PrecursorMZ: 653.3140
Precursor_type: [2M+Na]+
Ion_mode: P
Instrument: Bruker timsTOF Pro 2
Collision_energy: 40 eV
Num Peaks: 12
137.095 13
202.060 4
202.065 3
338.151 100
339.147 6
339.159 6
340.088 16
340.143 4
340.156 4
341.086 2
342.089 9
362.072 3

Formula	C14H25N3O3S
Smiles	CCOCC1CCCN(S(=O)(=O)c2c[nH]c(C(C)C)n2)C1
